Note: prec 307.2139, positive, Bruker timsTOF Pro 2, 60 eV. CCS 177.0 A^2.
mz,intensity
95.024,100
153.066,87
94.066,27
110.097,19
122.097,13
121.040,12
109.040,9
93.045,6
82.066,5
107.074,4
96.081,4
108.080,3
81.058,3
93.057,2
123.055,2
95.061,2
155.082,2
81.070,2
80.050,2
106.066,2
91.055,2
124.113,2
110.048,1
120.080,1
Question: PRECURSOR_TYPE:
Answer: [M+H]+
Question: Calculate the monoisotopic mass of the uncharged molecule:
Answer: 306.2056
Question: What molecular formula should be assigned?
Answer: C16H26N4O2
Question: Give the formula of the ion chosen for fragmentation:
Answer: C16H27N4O2+
Question: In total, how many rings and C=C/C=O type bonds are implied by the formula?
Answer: 6
Question: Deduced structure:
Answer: COCCn1ccc(C(=O)N2CCCC3(CCN(C)C3)C2)n1
